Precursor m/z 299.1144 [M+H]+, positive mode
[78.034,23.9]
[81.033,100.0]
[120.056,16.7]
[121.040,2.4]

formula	C15H14N4O3
fragments	120.056 C6H6N3+; 81.033 C5H5O+; 78.034 C5H4N+
groups	amide; pyridine; furan
smiles	O=C(CCc1nc(-c2ccccn2)no1)NCc1ccco1
instrument	Bruker timsTOF Pro 2
collision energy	60 eV
ccs	169.1
